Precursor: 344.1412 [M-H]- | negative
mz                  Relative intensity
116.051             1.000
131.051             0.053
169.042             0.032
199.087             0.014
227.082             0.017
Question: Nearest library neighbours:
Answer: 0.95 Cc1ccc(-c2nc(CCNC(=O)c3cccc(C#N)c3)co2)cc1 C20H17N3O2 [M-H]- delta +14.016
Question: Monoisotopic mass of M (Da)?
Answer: 345.1477
Question: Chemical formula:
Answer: C21H19N3O2
Question: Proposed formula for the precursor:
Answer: C21H18N3O2-
Question: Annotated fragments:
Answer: 169.042 C10H5N2O-; 131.051 C9H7O-; 116.051 C8H6N-
Question: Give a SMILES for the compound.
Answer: Cc1ccc(-c2nc(CCNC(=O)c3cc(C#N)ccc3C)co2)cc1
Question: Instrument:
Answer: Bruker timsTOF Pro 2
Question: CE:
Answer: 40 eV
Question: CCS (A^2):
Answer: 194.9
